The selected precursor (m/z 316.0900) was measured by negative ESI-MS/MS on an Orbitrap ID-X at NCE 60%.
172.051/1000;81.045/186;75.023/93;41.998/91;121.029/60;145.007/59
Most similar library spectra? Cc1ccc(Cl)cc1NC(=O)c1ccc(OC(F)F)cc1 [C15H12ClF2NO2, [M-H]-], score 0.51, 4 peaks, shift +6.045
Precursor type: [M-H]-
Deduce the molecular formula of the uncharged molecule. C16H13F2N3O2
Peak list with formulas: 172.051 C9H6N3O-, 121.029 C7H5O2-, 75.023 C6H3-, 41.998 CNO-
Which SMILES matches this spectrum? Cc1[nH]nc2cc(NC(=O)c3cccc(OC(F)F)c3)ccc12
